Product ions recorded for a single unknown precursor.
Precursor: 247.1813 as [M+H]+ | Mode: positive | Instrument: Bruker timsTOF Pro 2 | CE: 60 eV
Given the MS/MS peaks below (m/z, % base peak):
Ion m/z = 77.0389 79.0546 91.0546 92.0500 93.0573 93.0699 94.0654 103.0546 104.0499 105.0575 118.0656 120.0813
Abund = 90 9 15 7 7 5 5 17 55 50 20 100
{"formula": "C15H22N2O", "smiles": "CN(CC(=O)NC1CCCCC1)c1ccccc1", "name": "N-cyclohexyl-2-[methyl(phenyl)amino]acetamide"}
